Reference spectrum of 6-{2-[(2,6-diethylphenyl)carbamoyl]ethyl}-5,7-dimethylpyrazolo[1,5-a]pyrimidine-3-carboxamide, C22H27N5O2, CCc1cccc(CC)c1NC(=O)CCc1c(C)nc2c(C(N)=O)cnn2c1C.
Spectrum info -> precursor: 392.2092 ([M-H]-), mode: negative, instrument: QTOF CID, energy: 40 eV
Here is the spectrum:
DOMINANT (> 30 %): 148.1138 [C10H14N-],189.0783 [C9H9N4O-],217.1097 [C11H13N4O-],241.0732 [C12H9N4O2-],243.0890 [C12H11N4O2-] | INTERMEDIATE (5–30 %): 149.0479,200.0829 [C11H10N3O-],201.0778 [C10H9N4O-],226.0627 [C12H8N3O2-] | MINOR (≤ 5 %): 198.0665 [C11H8N3O-],202.0861
